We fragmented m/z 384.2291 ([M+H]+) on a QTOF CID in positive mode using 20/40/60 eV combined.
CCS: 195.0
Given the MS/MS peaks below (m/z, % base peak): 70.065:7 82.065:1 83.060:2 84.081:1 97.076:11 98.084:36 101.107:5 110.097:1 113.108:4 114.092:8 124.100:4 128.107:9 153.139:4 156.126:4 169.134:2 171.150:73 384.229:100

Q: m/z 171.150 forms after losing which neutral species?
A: C13H11NO2
Q: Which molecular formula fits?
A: C22H29N3O3
Q: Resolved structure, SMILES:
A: CCC(O)CN1CCN(CC(=O)Nc2ccccc2Oc2ccccc2)CC1
